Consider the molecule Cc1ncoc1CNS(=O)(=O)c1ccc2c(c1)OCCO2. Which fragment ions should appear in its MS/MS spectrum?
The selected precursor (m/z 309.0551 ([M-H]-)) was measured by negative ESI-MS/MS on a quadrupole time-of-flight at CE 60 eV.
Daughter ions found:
135.045 220
124.017 80
123.009 338
122.025 999
120.045 65
109.029 118
107.014 362
95.014 193
94.030 595
92.050 67
82.030 339
78.975 43
